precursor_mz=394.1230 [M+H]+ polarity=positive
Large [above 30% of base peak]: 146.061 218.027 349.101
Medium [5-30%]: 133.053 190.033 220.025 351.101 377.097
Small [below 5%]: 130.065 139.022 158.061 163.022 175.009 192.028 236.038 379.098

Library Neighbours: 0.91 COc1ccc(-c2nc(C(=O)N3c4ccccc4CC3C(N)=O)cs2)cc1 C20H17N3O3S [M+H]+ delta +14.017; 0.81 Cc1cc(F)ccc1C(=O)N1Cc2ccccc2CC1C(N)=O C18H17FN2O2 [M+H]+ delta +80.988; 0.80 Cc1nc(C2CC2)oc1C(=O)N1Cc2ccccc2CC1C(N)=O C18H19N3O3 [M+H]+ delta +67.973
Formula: C21H19N3O3S
Precursor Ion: C21H20N3O3S+
Fragments: 377.097 C21H17N2O3S+; 349.101 C20H17N2O2S+; 218.027 C11H8NO2S+; 190.033 C10H8NOS+; 175.009 C9H5NOS+; 146.061 C9H8NO+; 133.053 C8H7NO+
Groups: amide; methoxy; benzene ring; thiazole
Smiles: O=C(c1csc(-c2ccc(OC)cc2)n1)N1Cc2ccccc2CC1C(N)=O
Instrument: Bruker timsTOF Pro 2
Collision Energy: stepped 20/40/60 eV
Ccs: 192.8
